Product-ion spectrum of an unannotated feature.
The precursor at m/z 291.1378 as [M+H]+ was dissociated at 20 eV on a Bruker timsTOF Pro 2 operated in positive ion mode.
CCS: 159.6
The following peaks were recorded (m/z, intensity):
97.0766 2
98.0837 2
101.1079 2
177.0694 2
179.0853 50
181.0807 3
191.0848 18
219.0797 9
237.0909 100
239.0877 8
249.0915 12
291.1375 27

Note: [M+H]+ assumed; M = 291.1378 - 1.0073 = 290.1305 Da.
28 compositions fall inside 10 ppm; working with C12H22N2O4S (+1.7 ppm; RDBE 3).
Here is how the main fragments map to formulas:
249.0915 C9H17N2O4S+, loss of C3H6
237.0909 C8H17N2O4S+, loss of C4H6
219.0797 C8H15N2O3S+, loss of C4H8O
191.0848 C7H15N2O2S+, loss of C5H8O2
179.0853 C6H15N2O2S+, loss of C6H8O2
Fragmentation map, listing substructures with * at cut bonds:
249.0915 *COCC(=O)N1CCN(S(C)(=O)=O)C(C)C1
237.0909 *OCC(=O)N1CCN(S(C)(=O)=O)C(C)C1
219.0797 *CC(=O)N1CCN(S(C)(=O)=O)C(C)C1
179.0853 *N1CCN(S(C)(=O)=O)C(C)C1
Confirmed: CC1CN(C(=O)COCC2CC2)CCN1S(C)(=O)=O (C12H22N2O4S).
